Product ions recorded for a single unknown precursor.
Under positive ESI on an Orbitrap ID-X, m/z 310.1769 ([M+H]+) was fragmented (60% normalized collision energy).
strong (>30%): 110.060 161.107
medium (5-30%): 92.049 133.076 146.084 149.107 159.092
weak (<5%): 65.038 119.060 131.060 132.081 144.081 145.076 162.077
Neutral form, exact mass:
309.1702
Formula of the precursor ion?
C16H20N7+
Which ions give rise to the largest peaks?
161.107 C10H13N2+, 159.092 C10H11N2+, 149.107 C9H13N2+, 146.084 C9H10N2+, 133.076 C8H9N2+
Annotation, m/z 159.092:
C10H11N2+
Which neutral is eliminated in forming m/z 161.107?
C6H7N5
Candidate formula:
C16H19N7
IHD?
11
Substructures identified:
aniline nitrogen, pyridine, pyrrolidine, imidazole, pyrimidine
Give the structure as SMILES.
Cn1cnc2c(NCc3cccnc3N3CCCC3)ncnc21
